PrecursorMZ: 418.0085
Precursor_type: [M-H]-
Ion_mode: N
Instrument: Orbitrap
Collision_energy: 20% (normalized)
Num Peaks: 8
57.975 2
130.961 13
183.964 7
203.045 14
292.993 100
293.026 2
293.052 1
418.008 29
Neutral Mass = 419.0165
Formula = C18H14ClN3O3S2
Smiles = O=C(Nc1nnc(SCc2ccccc2Cl)s1)C1COc2ccccc2O1
Name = N-{5-[(2-chlorobenzyl)sulfanyl]-1,3,4-thiadiazol-2-yl}-2,3-dihydro-1,4-benzodioxine-2-carboxamide
